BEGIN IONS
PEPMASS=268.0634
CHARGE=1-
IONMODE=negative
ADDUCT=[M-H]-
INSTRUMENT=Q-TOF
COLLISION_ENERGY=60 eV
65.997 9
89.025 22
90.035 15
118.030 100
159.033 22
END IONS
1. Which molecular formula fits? C12H12FNO5
2. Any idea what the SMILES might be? O=C(O)c1ccc(NC(=O)C2COCCO2)c(F)c1
3. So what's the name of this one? 4-(1,4-dioxane-2-amido)-3-fluorobenzoic acid
